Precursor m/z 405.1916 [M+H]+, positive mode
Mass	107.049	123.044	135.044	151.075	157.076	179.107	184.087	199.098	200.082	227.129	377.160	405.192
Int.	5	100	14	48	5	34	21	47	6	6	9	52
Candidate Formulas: C23H24N4O3 (-1.3 ppm), C20H33FO3S2 (-2.9 ppm), C18H27F3N4OS (-3.6 ppm), C14H32N2O9S (+3.6 ppm); 58 CHNOPSFCl formulas within 5 ppm
Formula: C23H24N4O3
Precursor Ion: C23H25N4O3+
Fragments: 377.160 C21H21N4O3+, 199.098 C11H11N4+, 179.107 C11H15O2+, 151.075 C9H11O2+, 135.044 C8H7O2+
Diagnostic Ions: 107.049 = hydroxybenzyl
Groups: benzene ring, pyrazole
Smiles: CCOc1ccc(Cc2nc(-c3cccc(-c4ccnn4C)c3)no2)cc1OCC
Name: 5-[(3,4-DIETHOXYPHENYL)METHYL]-3-[3-(1-METHYL-1H-PYRAZOL-5-YL)PHENYL]-1,2,4-OXADIAZOLE
Instrument: Orbitrap ID-X
Collision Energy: stepped or merged NCE 20/30/60
